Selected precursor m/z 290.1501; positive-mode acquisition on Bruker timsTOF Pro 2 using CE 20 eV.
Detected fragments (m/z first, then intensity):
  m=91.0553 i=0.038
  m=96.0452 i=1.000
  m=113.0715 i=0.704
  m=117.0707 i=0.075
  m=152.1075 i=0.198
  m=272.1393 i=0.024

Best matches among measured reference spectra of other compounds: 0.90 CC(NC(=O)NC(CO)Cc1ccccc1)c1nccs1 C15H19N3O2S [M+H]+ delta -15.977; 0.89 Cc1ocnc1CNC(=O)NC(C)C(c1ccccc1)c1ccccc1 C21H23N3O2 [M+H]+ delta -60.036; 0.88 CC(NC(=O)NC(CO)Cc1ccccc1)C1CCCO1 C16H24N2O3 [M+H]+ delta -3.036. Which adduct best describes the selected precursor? [M+H]+. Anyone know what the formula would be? C15H19N3O3. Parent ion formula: C15H20N3O3+. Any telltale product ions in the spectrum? 91.0553 = benzyl/tropylium. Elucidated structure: c1(CNC(=O)NC(CO)Cc2ccccc2)ncoc1C.
